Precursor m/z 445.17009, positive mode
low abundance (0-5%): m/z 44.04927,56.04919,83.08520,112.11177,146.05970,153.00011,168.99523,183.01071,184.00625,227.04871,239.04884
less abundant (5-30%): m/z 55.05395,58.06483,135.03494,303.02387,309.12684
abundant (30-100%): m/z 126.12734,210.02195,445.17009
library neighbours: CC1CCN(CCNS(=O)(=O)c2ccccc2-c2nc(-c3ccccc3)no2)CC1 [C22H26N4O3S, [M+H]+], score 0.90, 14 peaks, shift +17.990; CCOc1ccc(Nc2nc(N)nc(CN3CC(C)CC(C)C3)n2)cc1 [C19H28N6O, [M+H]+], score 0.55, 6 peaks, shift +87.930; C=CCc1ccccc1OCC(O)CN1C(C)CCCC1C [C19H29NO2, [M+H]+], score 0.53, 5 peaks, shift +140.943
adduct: [M+H]+
candidate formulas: C22H25FN4O3S (-0.7 ppm), C25H24N4O2S (+1.8 ppm), C17H29ClN8S2 (-3.8 ppm); 111 CHNOPSFCl formulas within 5 ppm
formula: C22H25FN4O3S
groups: tertiary amine; sulfonamide; benzene ring; piperidine; aryl fluoride
smiles: CC1CCCCN1CCNS(=O)(=O)c1ccccc1-c1nc(-c2ccc(F)cc2)no1
name: 2-[3-(4-FLUOROPHENYL)-1,2,4-OXADIAZOL-5-YL]-N-[2-(2-METHYLPIPERIDIN-1-YL)ETHYL]BENZENE-1-SULFONAMIDE
instrument: Orbitrap ID-X
collision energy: stepped or merged NCE 20/45/60
